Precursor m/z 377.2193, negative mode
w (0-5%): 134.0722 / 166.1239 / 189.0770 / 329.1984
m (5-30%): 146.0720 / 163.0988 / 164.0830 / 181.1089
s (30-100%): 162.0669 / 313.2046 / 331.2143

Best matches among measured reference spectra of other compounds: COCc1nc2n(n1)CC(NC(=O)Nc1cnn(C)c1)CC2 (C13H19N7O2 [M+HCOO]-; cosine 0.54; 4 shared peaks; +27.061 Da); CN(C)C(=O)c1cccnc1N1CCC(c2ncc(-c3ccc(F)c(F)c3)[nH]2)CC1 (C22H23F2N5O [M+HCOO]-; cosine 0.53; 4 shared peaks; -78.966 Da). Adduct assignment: [M+HCOO]-. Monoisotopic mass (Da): 332.2212. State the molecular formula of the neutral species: C18H28N4O2. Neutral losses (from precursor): CH2O2 (formic acid from the adduct) to 331.2143. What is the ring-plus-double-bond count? 7. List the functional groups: amide, alcohol. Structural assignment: CC1(C)CCC(=CC(=O)NCC2CC(c3nnc[nH]3)CC2O)CC1. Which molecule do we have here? 2-(4,4-dimethylcyclohexylidene)-N-{[(1S,2S,4R)-2-hydroxy-4-(4H-1,2,4-triazol-3-yl)cyclopentyl]methyl}acetamide. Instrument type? Bruker timsTOF Pro 2. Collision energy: 40 eV. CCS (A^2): 192.4.
